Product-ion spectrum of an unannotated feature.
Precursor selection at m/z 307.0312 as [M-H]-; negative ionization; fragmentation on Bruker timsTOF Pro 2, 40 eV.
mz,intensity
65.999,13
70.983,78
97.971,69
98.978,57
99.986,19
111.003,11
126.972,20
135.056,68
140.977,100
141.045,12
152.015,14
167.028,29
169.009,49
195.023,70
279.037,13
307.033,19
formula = C14H13ClN2O2S
smiles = O=C(c1csc(=O)[nH]1)N1CCCC1c1ccccc1Cl
